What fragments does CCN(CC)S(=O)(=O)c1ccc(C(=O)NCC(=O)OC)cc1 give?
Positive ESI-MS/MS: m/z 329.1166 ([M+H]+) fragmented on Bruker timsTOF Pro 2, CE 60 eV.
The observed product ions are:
(176.1072 | 15) (133.0889 | 28) (105.0341 | 40) [C7H5O+] (104.0264 | 22) [C7H4O+] (92.0170 | 19) [C2H6NOS+] (77.0389 | 100) [C6H5+] (76.0311 | 25) [C6H4+] (63.9856 | 14).
Ion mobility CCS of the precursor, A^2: 180.5
